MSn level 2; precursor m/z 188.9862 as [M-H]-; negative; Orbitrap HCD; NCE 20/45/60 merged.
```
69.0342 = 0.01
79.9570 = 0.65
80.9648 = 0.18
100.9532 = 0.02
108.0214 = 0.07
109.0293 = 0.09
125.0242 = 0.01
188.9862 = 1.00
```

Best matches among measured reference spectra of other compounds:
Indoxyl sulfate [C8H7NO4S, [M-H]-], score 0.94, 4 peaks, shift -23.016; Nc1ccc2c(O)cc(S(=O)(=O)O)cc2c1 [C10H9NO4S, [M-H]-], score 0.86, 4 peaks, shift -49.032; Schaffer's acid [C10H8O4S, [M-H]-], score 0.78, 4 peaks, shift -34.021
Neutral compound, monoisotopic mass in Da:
189.9936
Formula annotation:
C6H6O5S
Major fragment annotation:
109.0293 C6H5O2-, 80.9648 HO3S-, 79.9570 O3S-
To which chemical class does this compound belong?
Benzenesulfonic acids and derivatives
Structure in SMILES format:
O=S(=O)(O)c1cc(O)ccc1O
Name:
2,5-Dihydroxybenzenesulfonic Acid
